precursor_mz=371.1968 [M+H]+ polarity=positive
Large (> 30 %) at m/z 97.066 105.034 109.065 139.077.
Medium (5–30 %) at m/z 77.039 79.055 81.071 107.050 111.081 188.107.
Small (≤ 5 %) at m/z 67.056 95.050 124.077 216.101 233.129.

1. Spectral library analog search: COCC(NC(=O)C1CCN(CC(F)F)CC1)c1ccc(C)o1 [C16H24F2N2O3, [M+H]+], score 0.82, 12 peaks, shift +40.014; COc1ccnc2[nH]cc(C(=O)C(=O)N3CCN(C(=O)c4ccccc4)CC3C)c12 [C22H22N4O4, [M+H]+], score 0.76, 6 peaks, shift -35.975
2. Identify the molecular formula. C21H26N2O4
3. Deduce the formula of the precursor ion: C21H27N2O4+
4. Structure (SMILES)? COCC(NC(=O)C1CCN(C(=O)c2ccccc2)CC1)c1ccc(C)o1
5. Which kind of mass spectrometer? Bruker timsTOF Pro 2
6. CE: 40 eV
7. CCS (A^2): 190.5
